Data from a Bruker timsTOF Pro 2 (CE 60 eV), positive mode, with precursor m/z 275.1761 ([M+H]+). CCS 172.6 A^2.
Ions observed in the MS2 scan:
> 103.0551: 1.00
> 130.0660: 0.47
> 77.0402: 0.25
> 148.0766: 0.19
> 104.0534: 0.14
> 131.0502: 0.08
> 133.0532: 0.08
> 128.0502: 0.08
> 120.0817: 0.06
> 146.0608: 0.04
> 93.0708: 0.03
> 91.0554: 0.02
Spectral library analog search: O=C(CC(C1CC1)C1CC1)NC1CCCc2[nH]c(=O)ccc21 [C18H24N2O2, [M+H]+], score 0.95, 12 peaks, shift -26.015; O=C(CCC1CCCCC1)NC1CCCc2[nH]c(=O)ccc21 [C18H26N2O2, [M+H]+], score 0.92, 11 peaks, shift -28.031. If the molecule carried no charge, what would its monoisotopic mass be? 274.1681. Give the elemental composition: C16H22N2O2. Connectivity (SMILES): O=C(CC1CCCC1)NC1CCCc2[nH]c(=O)ccc21.
